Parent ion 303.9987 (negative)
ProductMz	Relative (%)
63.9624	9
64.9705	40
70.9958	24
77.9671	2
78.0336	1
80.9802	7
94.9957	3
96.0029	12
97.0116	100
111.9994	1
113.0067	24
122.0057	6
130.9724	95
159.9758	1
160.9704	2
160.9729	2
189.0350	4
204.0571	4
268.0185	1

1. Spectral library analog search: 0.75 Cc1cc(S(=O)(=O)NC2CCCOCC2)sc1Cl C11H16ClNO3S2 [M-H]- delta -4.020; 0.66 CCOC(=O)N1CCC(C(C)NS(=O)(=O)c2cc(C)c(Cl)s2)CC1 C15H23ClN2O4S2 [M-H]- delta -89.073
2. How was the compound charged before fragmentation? [M-H]-
3. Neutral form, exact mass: 305.0059
4. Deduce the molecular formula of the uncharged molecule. C10H12ClN3O2S2
5. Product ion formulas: 130.9724 C5H4ClS-, 97.0116 C5H5S-, 64.9705 HO2S-
6. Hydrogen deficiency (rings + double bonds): 6
7. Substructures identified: sulfonamide, thiophene, pyrazole, aryl chloride
8. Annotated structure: Cc1cc(S(=O)(=O)NCc2ccnn2C)sc1Cl
9. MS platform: Bruker timsTOF Pro 2
10. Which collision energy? 40 eV
11. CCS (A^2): 163.9
